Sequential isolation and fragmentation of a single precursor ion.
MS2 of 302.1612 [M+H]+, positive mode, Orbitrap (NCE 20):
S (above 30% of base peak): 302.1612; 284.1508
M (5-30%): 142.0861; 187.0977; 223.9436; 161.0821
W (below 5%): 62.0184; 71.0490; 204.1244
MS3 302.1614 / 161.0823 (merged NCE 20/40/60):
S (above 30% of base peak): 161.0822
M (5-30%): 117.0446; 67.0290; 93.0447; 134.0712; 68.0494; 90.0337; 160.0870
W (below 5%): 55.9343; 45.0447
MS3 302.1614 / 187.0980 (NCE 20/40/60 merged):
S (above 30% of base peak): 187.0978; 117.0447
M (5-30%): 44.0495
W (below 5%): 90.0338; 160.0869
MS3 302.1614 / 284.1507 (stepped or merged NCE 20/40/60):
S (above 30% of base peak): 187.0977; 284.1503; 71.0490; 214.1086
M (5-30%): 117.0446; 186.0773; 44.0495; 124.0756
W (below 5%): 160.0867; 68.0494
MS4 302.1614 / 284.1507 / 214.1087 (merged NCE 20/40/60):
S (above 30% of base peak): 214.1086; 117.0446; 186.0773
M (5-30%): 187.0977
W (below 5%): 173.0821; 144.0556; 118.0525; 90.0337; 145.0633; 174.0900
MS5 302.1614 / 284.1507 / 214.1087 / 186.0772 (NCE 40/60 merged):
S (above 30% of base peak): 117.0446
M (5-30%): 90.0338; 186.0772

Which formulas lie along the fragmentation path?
C15H20N5O2+, minus C7H11NO2 gives C8H9N4+
C15H20N5O2+, minus C5H9NO2 gives C10H11N4+
C15H20N5O2+, minus H2O gives C15H18N5O+, minus C4H6O gives C11H12N5+, minus C2H4 gives C9H8N5+
{"formula": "C15H19N5O2", "smiles": "C1(C(=O)NCCNc2cc(-n3cccc3)ncn2)CCCO1"}
